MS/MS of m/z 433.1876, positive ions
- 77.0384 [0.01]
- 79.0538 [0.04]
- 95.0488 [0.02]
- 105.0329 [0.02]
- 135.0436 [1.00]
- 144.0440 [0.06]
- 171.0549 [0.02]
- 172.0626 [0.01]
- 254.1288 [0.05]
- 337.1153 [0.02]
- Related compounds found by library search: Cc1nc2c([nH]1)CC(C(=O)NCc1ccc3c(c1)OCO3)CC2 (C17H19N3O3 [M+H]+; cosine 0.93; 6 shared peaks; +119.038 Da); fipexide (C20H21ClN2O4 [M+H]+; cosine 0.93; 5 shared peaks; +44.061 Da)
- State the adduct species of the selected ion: [M+H]+
- Neutral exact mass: 432.1798
- What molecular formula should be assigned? C24H24N4O4
- Product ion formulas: 254.1288 C15H16N3O+, 144.0440 C9H6NO+, 135.0436 C8H7O2+, 79.0538 C6H7+
- Which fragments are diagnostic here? 135.0436 = methylenedioxybenzyl or methoxybenzoyl
- Compound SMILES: c1cccc2c1cc(-c1nnc(CC(C)C)o1)n2CC(=O)NCc1ccc2c(c1)OCO2
- MS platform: Orbitrap ID-X
- Energy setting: 60% (normalized)
